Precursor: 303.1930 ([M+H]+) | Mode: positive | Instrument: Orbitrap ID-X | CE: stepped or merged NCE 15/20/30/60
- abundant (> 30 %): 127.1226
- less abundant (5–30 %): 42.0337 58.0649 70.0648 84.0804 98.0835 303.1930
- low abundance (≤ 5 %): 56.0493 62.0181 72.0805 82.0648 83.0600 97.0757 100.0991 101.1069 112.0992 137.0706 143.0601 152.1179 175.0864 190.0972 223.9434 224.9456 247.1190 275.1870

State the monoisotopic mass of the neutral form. 302.1855
Candidate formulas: C7H24ClFN10 (-0.2 ppm), C15H22N6O (+0.7 ppm), C15H30N2S2 (+2.3 ppm), C12H23FN6O2 (-3.1 ppm); 8 CHNOPSFCl formulas within 5 ppm
Formula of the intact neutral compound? C15H22N6O
Major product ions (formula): 127.1226 C7H15N2+; 98.0835 C5H10N2+; 84.0804 C5H10N+; 70.0648 C4H8N+; 58.0649 C3H8N+; 56.0493 C3H6N+; 42.0337 C2H4N+
Anyone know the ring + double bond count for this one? 8
Please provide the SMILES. COc1cccc(-c2cn(CCN3CCN(C)CC3)nn2)n1
